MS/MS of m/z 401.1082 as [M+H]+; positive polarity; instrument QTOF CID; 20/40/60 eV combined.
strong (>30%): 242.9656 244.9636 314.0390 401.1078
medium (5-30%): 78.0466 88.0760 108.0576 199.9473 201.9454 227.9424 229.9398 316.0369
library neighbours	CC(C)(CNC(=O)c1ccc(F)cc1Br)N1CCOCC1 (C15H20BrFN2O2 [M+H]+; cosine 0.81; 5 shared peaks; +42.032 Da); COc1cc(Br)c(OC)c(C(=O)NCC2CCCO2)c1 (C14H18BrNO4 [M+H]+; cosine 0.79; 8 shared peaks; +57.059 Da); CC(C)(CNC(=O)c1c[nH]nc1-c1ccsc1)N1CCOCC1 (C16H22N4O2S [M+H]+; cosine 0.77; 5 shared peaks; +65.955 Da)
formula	C17H25BrN2O4
fragments	314.0390 C13H17BrNO3+, 242.9656 C9H8BrO3+, 199.9473 C7H5BrO2+, 108.0576 C7H8O+, 88.0760 C4H10NO+, 78.0466 C6H6+
rdbe	6
smiles	COc1cc(Br)c(OC)c(C(=O)NCC(C)(C)N2CCOCC2)c1
name	3-bromo-2,5-dimethoxy-N-[2-methyl-2-(morpholin-4-yl)propyl]benzamide
